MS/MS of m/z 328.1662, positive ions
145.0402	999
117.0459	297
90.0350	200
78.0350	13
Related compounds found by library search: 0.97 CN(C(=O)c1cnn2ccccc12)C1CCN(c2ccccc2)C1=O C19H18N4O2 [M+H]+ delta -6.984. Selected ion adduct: [M+H]+. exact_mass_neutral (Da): 327.1583. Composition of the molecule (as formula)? C18H21N3O3. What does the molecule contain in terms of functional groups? ester; amide; methoxy; pyridine; pyrrolidine; pyrazole. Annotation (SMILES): COC(=O)C12CCCCC1CN(C(=O)c1cnn3ccccc13)C2. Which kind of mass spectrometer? Bruker timsTOF Pro 2. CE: 60 eV. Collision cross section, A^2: 177.1.
